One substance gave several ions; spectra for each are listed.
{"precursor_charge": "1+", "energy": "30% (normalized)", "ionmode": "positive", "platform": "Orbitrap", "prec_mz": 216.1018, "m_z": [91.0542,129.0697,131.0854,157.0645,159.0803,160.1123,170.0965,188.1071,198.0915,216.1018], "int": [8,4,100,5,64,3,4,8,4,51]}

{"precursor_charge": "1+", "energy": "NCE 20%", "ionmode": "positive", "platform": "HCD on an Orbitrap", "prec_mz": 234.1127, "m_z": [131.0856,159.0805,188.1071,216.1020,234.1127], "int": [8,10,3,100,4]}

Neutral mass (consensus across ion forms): 233.1051 from 216.1018 as [M+H-H2O]+; 233.1054 from 234.1127 as [M+H]+
Neutral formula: C13H15NO3. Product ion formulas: from the [M+H]+ precursor, 216.1020 C13H14NO2+, 188.1071 C12H14NO+, 159.0805 C11H11O+, 131.0856 C10H11+. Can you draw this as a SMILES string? CN1CCC(Cc2ccccc2)(C(=O)O)C1=O.
